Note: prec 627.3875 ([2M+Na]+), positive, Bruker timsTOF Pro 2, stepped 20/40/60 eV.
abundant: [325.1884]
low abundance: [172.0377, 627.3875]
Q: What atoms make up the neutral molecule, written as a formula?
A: C18H26N2O2
Q: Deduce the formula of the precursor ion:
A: C36H52N4NaO4+
Q: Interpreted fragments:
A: 325.1884 C18H26N2NaO2+; 172.0377 C8H7NNaO2+
Q: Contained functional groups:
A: amide; pyridine
Q: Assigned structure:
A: Cc1cc(C)c(C(=O)NC2CCC3CCCCC3C2)c(=O)[nH]1
